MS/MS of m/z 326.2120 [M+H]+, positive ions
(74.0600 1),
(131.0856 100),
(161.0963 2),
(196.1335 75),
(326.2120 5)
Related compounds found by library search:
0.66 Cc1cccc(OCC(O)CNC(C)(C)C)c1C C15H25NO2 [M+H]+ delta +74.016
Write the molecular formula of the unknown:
C21H27NO2
Fragment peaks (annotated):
196.1335 C11H18NO2+, 131.0856 C10H11+
What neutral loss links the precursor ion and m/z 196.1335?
C10H10
Which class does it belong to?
Benzenoids / Tetralins
Substructure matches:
alcohol, secondary amine, benzene ring
Deduced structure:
CCc1ccccc1OCC(O)CNC1CCCc2ccccc21
Which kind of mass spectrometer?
Orbitrap ID-X
Energy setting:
NCE 15
